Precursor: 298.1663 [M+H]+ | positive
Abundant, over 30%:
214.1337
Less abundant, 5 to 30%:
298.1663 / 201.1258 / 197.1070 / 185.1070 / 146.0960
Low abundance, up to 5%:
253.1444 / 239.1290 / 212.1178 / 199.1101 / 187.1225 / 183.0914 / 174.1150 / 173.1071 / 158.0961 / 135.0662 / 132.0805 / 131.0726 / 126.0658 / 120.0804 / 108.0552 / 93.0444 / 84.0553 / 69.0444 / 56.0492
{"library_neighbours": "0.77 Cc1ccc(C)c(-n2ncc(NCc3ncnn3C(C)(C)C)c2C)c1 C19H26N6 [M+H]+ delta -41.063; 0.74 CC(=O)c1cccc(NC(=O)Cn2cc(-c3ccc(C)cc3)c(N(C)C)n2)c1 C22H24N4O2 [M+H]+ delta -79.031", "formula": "C16H19N5O", "precursor_ion": "C16H20N5O+", "smiles": "Cc1ccc(C)c(-n2ncc(NCc3noc(C)n3)c2C)c1", "instrument": "Orbitrap ID-X", "collision_energy": "NCE 30"}
